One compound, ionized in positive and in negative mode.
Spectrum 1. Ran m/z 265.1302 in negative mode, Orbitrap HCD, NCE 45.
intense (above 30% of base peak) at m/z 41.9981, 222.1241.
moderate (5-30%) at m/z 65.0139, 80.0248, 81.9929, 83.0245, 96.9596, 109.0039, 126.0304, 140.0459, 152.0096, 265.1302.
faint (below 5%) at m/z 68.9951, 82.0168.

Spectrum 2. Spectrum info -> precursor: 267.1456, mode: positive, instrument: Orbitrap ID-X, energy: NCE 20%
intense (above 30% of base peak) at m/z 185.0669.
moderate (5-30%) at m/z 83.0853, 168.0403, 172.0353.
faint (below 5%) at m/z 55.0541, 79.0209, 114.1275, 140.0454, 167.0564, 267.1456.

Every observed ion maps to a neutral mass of 266.1375 from 265.1302 as [M-H]-; 266.1383 from 267.1456 as [M+H]+.
Q: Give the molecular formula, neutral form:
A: C12H18N4O3
Q: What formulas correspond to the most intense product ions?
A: from the [M+H]+ precursor, 185.0669 C6H9N4O3+, 168.0403 C6H6N3O3+, 167.0564 C6H7N4O2+, 83.0853 C6H11+, 55.0541 C4H7+
Q: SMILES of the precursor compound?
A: CN(C(=O)c1[nH]c(=O)[nH]c(=O)c1N)C1CCCCC1
